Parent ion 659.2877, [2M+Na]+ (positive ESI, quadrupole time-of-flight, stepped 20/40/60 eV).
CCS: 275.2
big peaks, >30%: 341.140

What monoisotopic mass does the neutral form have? 318.1492
What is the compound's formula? C16H19FN4O2
